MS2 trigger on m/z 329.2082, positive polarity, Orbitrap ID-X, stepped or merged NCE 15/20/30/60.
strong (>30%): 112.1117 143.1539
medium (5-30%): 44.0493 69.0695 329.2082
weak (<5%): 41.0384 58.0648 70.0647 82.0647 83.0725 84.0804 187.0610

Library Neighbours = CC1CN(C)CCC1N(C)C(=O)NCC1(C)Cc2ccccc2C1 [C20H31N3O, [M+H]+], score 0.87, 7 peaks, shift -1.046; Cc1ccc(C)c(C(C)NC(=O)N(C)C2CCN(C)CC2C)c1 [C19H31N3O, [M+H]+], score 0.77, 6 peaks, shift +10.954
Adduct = [M+H]+
Formula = C17H24N6O
Smiles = CC1CN(C)CCC1N(C)C(=O)Nc1cnn(-c2ccccc2)n1
Name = 1-(1,3-dimethylpiperidin-4-yl)-1-methyl-3-(2-phenyl-2H-1,2,3-triazol-4-yl)urea
